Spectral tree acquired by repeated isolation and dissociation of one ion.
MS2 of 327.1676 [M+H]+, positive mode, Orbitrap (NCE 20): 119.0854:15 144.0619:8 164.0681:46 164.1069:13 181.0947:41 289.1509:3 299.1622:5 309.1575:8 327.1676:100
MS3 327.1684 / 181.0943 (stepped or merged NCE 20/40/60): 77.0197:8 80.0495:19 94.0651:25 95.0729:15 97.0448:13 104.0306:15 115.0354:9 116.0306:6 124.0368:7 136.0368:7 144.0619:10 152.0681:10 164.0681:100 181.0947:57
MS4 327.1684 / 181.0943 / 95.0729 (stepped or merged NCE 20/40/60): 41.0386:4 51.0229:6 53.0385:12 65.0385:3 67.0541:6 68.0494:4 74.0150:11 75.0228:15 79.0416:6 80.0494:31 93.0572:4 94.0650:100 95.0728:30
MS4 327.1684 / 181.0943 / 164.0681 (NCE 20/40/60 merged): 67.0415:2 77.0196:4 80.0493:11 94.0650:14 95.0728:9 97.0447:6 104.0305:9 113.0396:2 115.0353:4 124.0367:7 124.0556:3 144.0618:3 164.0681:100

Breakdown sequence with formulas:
C17H22F3N2O+, minus C10H10O gives C7H12F3N2+, minus CH3F3N gives C6H9N+
C17H22F3N2O+, minus C10H10O gives C7H12F3N2+, minus H3N gives C7H9F3N+
{"formula": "C17H21F3N2O", "smiles": "CCc1cccc(CC(=O)NCC23CNCC2(C(F)(F)F)C3)c1"}
